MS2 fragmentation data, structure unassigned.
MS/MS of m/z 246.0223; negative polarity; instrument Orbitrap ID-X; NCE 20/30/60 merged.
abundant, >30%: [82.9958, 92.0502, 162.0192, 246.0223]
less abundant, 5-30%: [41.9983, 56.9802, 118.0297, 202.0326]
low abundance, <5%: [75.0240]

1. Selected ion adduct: [M-H]-
2. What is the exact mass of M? 247.0303
3. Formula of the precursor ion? C12H8NO3S-
4. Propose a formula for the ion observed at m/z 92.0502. C6H6N-
5. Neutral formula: C12H9NO3S
6. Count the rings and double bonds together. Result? 9
7. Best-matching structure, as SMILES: O=C(O)c1ccc(NC(=O)c2cccs2)cc1
